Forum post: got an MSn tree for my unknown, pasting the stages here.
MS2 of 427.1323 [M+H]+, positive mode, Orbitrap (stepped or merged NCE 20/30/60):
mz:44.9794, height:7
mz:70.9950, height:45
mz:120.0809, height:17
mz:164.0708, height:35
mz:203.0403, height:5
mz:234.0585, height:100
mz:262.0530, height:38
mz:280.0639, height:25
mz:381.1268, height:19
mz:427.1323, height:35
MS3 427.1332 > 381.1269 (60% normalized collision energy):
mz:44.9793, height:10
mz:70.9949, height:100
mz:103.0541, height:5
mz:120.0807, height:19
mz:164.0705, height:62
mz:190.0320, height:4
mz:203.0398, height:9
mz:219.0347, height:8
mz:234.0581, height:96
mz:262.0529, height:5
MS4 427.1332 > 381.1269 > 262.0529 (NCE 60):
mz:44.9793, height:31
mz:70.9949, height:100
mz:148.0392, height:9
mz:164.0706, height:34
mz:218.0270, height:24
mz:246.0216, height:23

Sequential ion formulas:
C22H23N2O5S+ -(CH2O2)-> C21H21N2O3S+ -(C8H9N)-> C13H12NO3S+
{"formula": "C22H22N2O5S", "smiles": "COc1cccc(-c2nc(CC(=O)NC(Cc3ccccc3)C(=O)O)cs2)c1OC"}
